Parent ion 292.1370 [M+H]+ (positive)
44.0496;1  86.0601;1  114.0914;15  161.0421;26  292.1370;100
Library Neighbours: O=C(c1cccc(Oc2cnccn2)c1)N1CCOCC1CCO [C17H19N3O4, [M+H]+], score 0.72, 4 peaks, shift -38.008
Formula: C16H21NO2S
Fragments: 161.0421 C10H9S+, 114.0914 C6H12NO+
Smiles: OC1CN(CCCOCCc2ccc3sccc3c2)C1
Name: Edonerpic
Instrument: Orbitrap ID-X
Collision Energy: NCE 20
